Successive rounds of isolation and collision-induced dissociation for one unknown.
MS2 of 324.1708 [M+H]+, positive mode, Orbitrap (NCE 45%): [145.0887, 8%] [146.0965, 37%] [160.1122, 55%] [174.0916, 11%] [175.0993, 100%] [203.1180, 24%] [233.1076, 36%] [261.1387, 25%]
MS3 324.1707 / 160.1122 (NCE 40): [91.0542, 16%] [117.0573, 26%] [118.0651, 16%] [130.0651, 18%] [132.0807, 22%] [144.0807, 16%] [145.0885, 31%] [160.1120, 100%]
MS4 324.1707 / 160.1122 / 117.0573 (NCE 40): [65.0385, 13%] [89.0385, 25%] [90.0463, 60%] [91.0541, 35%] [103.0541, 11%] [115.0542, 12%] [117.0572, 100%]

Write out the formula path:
C19H22N3O2+, minus C8H8N2O2 gives C11H14N+, minus C3H7 gives C8H7N+
Composition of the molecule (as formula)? C19H21N3O2. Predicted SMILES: Cc1ccc(NC2CCCN(c3ccccc3)C2=O)cc1C(N)=O.
